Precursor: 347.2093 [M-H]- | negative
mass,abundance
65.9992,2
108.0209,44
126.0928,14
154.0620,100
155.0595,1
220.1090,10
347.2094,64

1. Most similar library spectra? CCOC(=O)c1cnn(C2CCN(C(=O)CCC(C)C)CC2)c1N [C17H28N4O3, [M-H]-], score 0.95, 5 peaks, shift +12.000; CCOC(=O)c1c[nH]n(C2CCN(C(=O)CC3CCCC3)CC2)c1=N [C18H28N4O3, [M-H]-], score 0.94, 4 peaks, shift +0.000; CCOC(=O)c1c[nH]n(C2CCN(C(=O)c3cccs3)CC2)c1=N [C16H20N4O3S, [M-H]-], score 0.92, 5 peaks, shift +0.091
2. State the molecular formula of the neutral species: C18H28N4O3
3. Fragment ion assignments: 154.0620 C6H8N3O2-; 126.0928 C7H12NO-; 108.0209 C4H2N3O-
4. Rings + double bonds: 7
5. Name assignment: ethyl 2-(1-cyclohexanecarbonylpiperidin-4-yl)-3-imino-2,3-dihydro-1H-pyrazole-4-carboxylate
6. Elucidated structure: CCOC(=O)c1c[nH]n(C2CCN(C(=O)C3CCCCC3)CC2)c1=N
7. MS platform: Bruker timsTOF Pro 2
8. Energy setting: 20/40/60 eV combined
9. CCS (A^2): 198.1
